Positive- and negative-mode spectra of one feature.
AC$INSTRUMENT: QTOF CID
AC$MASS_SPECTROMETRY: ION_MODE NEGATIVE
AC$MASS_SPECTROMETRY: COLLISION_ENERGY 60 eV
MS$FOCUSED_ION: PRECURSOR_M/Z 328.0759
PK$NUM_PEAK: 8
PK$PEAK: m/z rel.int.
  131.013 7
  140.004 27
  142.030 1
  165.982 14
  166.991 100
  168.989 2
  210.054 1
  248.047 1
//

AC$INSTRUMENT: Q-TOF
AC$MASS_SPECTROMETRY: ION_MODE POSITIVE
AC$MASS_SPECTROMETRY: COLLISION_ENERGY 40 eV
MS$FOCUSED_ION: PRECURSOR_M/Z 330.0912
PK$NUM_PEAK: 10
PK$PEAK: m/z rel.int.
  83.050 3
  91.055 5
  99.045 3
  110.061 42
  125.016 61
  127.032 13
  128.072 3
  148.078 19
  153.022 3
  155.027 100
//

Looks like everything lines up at 329.0832 from 328.0759 as [M-H]-; 329.0839 from 330.0912 as [M+H]+ neutral.
Formula: C15H17ClFNO4. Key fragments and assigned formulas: from the [M-H]- precursor, 166.991 C8H4ClO2-; 165.982 C8H3ClO2-; 140.004 C7H5ClO-; 131.013 C8H3O2-. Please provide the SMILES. COc1ccc(Cl)cc1CC(=O)N1CCC(CF)(C(=O)O)C1.
